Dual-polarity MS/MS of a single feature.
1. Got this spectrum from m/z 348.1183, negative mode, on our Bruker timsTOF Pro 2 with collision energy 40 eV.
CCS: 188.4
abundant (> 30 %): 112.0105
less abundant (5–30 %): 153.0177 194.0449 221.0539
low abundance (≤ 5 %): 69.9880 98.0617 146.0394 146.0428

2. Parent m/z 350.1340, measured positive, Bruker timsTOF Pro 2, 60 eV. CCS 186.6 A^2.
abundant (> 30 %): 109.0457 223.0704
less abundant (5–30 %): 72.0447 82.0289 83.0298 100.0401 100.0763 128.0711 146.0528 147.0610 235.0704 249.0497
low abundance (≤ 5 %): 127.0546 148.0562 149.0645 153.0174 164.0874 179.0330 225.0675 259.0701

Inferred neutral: 349.1256 from 348.1183 as [M-H]-, 349.1267 from 350.1340 as [M+H]+
1. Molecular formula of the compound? C17H20FN3O2S
2. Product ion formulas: from the [M-H]- precursor, 221.0539 C11H10FN2S-; 194.0449 C10H9FNS-; 112.0105 C4H4N2S-
3. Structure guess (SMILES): CCNC(=O)CCC(=O)Nc1nc(C)c(Cc2ccc(F)cc2)s1
